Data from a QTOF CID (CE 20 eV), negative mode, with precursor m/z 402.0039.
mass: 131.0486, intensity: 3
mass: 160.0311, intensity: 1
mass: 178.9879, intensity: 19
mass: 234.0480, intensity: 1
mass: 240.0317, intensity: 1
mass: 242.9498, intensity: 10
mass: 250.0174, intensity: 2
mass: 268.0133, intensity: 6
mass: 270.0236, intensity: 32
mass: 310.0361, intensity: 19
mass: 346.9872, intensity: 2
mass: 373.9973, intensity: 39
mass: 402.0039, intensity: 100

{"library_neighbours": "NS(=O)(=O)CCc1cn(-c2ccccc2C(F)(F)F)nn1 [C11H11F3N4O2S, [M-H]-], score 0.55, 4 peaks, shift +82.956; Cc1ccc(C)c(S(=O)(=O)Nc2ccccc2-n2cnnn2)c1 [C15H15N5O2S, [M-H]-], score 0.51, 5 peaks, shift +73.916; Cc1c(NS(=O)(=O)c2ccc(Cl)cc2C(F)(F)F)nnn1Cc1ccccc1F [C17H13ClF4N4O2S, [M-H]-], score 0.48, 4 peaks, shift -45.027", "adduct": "[M-H]-", "formula": "C14H9ClF3N5O2S", "precursor_ion": "C14H8ClF3N5O2S-", "smiles": "O=S(=O)(Nc1cccc(-n2cnnn2)c1)c1ccc(Cl)cc1C(F)(F)F"}
